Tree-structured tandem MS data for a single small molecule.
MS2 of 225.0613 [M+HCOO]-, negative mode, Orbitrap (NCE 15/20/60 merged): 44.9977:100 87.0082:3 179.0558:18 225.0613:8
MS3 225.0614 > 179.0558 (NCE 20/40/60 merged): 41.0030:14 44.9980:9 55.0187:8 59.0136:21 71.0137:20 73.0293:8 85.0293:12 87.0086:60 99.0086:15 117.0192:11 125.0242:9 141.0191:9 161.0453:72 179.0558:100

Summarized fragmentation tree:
C7H13O8- -(CH2O2)-> C6H11O6-
Question: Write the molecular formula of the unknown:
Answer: C6H12O6
Question: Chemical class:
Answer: Alcohols and polyols
Question: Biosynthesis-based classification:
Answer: Carbohydrates; Polyols; Cyclitols
Question: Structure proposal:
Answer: OC1C(O)C(O)C(O)C(O)C1O
Question: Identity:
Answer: inositol
Question: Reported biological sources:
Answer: Glycine max, Pisum sativum, Phaseolus vulgaris, among others
